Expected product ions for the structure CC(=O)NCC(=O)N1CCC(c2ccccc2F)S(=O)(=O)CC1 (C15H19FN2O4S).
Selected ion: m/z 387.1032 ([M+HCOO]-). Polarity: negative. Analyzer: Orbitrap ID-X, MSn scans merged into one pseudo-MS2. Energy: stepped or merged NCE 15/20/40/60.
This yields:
Peak m/z	intensity
41.998	2
44.998	100
58.030	3
63.962	4
64.970	4
82.030	8
90.985	5
98.025	7
132.082	10
198.092	2
215.119	4
235.125	39
257.129	5
277.135	31
341.097	29
